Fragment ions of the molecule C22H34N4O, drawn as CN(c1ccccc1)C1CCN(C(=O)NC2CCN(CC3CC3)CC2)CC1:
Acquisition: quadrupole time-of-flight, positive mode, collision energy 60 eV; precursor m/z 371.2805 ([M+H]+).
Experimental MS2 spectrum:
82.068(9) = C5H8N+, 84.082(48) = C5H10N+, 108.081(12) = C7H10N+, 127.088(77) = C6H11N2O+, 131.073(11) = C9H9N+, 132.082(38) = C9H10N+, 133.089(18) = C9H11N+, 138.129(12) = C9H16N+
139.088(100) = C7H11N2O+, 146.098(32) = C10H12N+, 181.135(35) = C10H17N2O+, 189.103(56) = C11H13N2O+
Collision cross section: 203.5
